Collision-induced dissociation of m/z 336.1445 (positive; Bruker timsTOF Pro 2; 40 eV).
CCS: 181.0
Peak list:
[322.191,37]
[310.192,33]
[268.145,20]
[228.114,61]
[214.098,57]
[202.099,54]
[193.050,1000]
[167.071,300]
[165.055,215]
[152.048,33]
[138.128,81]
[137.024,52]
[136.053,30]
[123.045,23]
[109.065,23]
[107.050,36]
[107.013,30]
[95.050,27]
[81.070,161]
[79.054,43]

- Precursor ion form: [M+H]+
- Elemental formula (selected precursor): C17H22NO6+
- Which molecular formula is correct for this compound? C17H21NO6
- Substructures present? carboxylic acid, amide, methoxy, benzene ring
- Deduced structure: COc1cc(C(=O)NC2CCC(C(=O)O)CC2)cc2c1OCCO2
- Identified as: 4-(8-methoxy-2,3-dihydro-1,4-benzodioxine-6-amido)cyclohexane-1-carboxylic acid
